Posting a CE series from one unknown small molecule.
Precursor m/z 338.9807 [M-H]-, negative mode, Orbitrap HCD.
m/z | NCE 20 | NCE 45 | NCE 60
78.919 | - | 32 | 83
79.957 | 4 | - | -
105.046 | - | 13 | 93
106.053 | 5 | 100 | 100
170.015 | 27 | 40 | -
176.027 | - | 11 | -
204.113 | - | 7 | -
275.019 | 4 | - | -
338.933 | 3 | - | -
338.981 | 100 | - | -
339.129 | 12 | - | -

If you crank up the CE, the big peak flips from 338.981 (C13H12BrN2O2S-) to 106.053 (C6H6N2-).
- What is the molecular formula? C13H13BrN2O2S
- What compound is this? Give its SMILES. Cc1ccc(NS(=O)(=O)Cc2ccc(Br)cc2)nc1
